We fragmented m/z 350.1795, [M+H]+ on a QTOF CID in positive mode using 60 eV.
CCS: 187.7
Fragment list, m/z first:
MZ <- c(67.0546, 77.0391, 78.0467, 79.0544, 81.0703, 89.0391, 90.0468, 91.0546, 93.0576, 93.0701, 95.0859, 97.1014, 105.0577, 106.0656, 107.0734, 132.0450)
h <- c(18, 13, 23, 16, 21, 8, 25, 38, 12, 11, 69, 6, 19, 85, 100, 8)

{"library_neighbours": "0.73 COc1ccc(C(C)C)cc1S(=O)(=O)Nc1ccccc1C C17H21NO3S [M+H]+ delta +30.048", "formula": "C19H27NO3S", "fragments": "107.0734 C7H9N+; 106.0656 C7H8N+; 95.0859 C7H11+; 91.0546 C7H7+; 90.0468 C7H6+", "rdbe": "7", "smiles": "CC(C)(C)S(=O)(=O)Cc1cccc(NC(=O)CC2=CCCCC2)c1"}
